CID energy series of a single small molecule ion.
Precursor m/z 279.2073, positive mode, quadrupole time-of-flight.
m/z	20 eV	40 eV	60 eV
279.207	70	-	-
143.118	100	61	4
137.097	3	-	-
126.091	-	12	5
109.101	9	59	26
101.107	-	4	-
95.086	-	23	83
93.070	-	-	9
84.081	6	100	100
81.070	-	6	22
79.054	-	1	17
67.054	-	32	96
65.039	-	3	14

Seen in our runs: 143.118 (C7H15N2O+) tops the low-energy scan, 84.081 (C5H10N+) tops the high-energy scan.
Adduct	[M+H]+
Fragments	143.118 C7H15N2O+, 126.091 C7H12NO+, 109.101 C8H13+, 95.086 C7H11+, 84.081 C5H10N+, 81.070 C6H9+, 79.054 C6H7+, 67.054 C5H7+
Formula	C16H26N2O2
Smiles	CC(=O)NC1CCN(C(=O)CC2CC3CCC2C3)CC1
